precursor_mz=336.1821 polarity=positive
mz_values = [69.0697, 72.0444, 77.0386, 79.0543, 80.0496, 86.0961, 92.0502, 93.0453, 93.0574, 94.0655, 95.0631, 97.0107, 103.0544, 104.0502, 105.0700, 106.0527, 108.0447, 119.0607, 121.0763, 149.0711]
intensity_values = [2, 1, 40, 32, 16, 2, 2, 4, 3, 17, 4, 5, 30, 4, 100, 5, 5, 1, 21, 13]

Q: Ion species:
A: [M+H]+
Q: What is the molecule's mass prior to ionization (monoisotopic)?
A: 335.1746
Q: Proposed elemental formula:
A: C19H21N5O
Q: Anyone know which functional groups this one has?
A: amide, benzene ring, pyrazole
Q: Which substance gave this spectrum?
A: 3-cyclopropyl-1-methyl-N-[1-(1-phenylethyl)-1H-pyrazol-4-yl]-1H-pyrazole-4-carboxamide
Q: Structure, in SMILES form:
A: CC(c1ccccc1)n1cc(NC(=O)c2cn(C)nc2C2CC2)cn1
Q: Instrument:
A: Bruker timsTOF Pro 2
Q: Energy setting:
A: 60 eV
Q: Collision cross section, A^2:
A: 190.3
